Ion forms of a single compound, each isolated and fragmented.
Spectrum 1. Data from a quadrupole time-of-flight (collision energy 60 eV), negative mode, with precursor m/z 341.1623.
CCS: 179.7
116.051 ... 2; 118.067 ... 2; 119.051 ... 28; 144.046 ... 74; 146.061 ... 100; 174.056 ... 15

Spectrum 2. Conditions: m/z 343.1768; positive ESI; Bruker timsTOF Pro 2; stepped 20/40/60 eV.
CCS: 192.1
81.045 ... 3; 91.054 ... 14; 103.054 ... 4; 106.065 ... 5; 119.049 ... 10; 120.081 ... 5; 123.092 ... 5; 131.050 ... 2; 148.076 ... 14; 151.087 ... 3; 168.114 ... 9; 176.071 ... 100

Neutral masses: 342.1696 from 341.1623 as [M-H]-, 342.1695 from 343.1768 as [M+H]+.
Formula: C18H22N4O3
Fragments: from the [M-H]- precursor, 174.056 C10H8NO2-, 146.061 C9H8NO-, 144.046 C9H6NO-, 119.051 C8H7O-
Smiles: CC(NC(=O)Cc1ccn(C(C)C)n1)c1ccc2c(c1)NC(=O)CO2
